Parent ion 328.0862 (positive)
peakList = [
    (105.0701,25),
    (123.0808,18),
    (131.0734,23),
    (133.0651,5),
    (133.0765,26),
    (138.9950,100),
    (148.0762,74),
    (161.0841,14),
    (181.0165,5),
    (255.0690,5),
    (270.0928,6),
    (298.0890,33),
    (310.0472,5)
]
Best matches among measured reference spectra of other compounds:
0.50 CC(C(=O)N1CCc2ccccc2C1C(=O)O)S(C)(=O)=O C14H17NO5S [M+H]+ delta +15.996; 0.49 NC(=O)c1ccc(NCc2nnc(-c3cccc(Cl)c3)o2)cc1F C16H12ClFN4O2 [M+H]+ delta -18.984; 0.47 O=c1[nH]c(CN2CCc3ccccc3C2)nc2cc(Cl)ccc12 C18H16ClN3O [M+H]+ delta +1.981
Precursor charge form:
[M+H]+
Identify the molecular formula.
C17H14ClN3O2
The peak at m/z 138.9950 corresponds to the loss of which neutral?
C10H11N3O
SMILES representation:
Cc1ccc(-c2nonc2NC(=O)c2cccc(Cl)c2)cc1C
Substance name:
3-chloro-N-[4-(3,4-dimethylphenyl)-1,2,5-oxadiazol-3-yl]benzamide
MS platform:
Orbitrap ID-X
Collision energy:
30% (normalized)
